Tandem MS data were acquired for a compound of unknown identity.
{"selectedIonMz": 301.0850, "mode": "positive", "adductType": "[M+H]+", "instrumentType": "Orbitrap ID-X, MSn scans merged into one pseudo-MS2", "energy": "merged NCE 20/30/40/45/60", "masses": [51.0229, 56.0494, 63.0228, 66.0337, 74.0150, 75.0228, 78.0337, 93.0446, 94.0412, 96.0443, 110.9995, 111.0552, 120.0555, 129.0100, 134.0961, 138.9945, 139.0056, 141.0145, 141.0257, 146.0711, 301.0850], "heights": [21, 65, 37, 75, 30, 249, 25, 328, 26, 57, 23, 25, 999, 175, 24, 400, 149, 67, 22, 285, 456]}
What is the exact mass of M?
300.0778
Write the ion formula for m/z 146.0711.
C8H8N3+
Neutral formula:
C15H13ClN4O
Report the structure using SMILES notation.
CC(NC(=O)c1ccc(Cl)cc1)c1nnc2ccccn12
